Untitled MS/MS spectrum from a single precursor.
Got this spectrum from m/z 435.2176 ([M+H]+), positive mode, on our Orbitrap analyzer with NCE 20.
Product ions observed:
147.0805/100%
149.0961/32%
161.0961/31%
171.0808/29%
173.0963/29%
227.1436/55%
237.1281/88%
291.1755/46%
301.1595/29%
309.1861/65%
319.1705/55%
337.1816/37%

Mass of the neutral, [M+H]+ basis: 435.2176 - 1.0073 = 434.2103 Da
70 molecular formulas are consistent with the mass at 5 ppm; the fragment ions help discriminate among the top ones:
C24H31FO6 -0.3 ppm, 100%
C20H30N6O3S +0.7 ppm, 100%
C18H32FN4O5P +2.0 ppm, 100%
C27H30O5 +2.3 ppm, 94%
Equal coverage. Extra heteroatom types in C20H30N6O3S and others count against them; C24H31FO6 stands (-0.3 ppm, RDBE 9).
Sub-formulas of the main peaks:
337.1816 C19H26FO4+, loss of C5H6O2
319.1705 C19H24FO3+, loss of C5H8O3
309.1861 C18H26FO3+, loss of C6H6O3
291.1755 C18H24FO2+, loss of C6H8O4
237.1281 C14H18FO2+, loss of C10H14O4
227.1436 C16H19O+, loss of C8H13FO5
147.0805 C10H11O+, loss of C14H21FO5
Identification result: Dexamethasone acetate (C24H31FO6) with SMILES CC(=O)OCC(=O)C1(O)C(C)CC2C3CCC4=CC(=O)C=CC4(C)C3(F)C(O)CC21C.
What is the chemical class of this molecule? Pregnane steroids
